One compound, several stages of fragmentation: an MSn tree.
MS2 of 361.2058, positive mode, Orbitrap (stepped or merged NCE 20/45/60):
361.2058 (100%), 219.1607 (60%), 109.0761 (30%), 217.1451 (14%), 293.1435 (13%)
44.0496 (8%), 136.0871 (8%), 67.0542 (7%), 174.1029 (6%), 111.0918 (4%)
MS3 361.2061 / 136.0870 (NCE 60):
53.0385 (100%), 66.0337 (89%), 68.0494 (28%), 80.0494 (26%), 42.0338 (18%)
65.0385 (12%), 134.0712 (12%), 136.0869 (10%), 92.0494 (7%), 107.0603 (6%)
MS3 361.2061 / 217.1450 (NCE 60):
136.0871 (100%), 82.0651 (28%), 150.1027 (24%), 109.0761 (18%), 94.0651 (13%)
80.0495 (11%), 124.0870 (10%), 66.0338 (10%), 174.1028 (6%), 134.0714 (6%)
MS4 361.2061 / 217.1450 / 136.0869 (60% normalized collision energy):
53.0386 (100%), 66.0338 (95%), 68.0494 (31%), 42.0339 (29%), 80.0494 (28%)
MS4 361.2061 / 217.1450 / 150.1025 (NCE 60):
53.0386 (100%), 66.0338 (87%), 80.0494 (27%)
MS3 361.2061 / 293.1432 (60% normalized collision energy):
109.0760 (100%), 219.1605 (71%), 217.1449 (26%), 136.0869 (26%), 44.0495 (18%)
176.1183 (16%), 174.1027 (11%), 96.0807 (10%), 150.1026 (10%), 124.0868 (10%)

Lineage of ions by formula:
C19H29N4OS+, minus C12H19NOS gives C7H10N3+
C19H29N4OS+, minus C7H12OS gives C12H17N4+, minus C5H7N gives C7H10N3+
C19H29N4OS+, minus C7H12OS gives C12H17N4+, minus C4H5N gives C8H12N3+
C19H29N4OS+, minus C5H8 gives C14H21N4OS+
1. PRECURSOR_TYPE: [M+H]+
2. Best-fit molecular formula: C19H28N4OS
3. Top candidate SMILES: Cc1ncnc(N2CC3CN(C(=O)CSC4CCCC4)CC3C2)c1C
